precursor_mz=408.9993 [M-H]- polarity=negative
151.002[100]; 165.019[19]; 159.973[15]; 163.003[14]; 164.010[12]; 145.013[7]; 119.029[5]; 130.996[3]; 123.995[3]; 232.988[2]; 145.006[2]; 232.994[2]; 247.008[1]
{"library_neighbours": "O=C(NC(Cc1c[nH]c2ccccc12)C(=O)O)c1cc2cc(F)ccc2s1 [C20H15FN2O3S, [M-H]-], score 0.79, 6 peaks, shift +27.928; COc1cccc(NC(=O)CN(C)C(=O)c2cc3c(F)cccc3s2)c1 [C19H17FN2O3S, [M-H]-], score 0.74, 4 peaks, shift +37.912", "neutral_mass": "410.0059", "candidate_formulas": "C18H13Cl2FN2O2S (+1.7 ppm), C13H3F4N8O2P (+3.2 ppm), C18H7ClF4N2O3 (-3.8 ppm); 286 CHNOPSFCl formulas within 10 ppm", "formula": "C18H13Cl2FN2O2S", "fragments": "163.003 C9H4FS-, 151.002 C8H4FS-, 130.996 C8H3S-, 123.995 C6H3ClN-", "smiles": "Clc1cccc(Cl)c1NC(=O)CN(C)C(=O)c1cc2c(F)cccc2s1", "instrument": "Bruker timsTOF Pro 2", "collision_energy": "60 eV", "ccs": "198.1"}
